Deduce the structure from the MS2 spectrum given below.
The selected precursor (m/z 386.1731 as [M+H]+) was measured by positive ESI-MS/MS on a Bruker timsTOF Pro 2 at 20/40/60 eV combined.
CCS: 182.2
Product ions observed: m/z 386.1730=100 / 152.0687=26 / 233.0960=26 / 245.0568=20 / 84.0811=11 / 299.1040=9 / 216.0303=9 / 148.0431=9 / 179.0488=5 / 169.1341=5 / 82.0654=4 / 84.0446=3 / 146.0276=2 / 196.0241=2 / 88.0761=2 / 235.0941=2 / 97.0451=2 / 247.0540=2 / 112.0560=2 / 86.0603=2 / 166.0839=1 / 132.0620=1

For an [M+H]+ ion, the uncharged species has mass 386.1731 - 1.0073 = 385.1658 Da.
Accurate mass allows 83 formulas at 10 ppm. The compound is C15H26F3N3O3S (+2.9 ppm, 3 rings plus double bonds).
How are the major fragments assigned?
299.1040 C11H18F3N2O2S+, loss of morpholine (C4H9NO)
245.0568 C7H12F3N2O2S+, loss of C8H15NO
233.0960 C9H17N2O3S+, loss of C6H10F3N
216.0303 C6H9F3NO2S+, loss of C9H18N2O
169.1341 C9H17N2O+, loss of C6H10F3NO2S
152.0687 C6H9F3N+, loss of C9H18N2O3S
148.0431 C5H10NO2S+, loss of C10H17F3N2O
84.0811 C5H10N+, loss of C10H17F3N2O3S; tetrahydropyridinium (piperidine type)
82.0654 C5H8N+, loss of C10H19F3N2O3S
The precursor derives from 4-(1-{[4-(trifluoromethyl)piperidin-1-yl]sulfonyl}piperidin-4-yl)morpholine (C15H26F3N3O3S), SMILES O=S(=O)(N1CCC(N2CCOCC2)CC1)N1CCC(C(F)(F)F)CC1.
